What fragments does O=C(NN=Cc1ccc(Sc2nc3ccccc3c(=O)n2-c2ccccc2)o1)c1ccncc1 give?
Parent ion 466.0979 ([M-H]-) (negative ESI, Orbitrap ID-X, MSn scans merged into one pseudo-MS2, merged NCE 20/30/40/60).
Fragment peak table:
MZ	abundance
57.975	96
109.011	42
117.045	2
123.986	3
134.007	5
237.066	5
253.043	100
